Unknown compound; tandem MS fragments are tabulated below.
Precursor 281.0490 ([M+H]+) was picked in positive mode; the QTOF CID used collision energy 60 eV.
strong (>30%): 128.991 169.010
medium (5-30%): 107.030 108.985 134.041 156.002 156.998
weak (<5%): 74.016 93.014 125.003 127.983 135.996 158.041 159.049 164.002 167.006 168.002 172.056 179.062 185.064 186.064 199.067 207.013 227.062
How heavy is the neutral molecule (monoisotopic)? 280.0415. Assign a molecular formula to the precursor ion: C13H11ClFN2O2+. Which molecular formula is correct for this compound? C13H10ClFN2O2. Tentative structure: c1cc(F)c(-n2nc(C(=O)O)c3c2CCC3)cc1Cl.
